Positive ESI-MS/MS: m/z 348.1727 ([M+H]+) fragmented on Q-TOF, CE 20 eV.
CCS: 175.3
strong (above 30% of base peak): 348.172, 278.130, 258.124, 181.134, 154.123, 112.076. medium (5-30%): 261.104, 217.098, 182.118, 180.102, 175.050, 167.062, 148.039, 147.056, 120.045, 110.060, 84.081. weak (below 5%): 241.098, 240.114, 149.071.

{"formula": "C18H22FN3O3", "groups": "amide; benzene ring; piperidine; aryl fluoride", "smiles": "CCCC(=O)N1CCCC(c2nc(COc3ccccc3F)no2)C1", "name": "1-(3-{3-[(2-fluorophenoxy)methyl]-1,2,4-oxadiazol-5-yl}piperidin-1-yl)butan-1-one"}
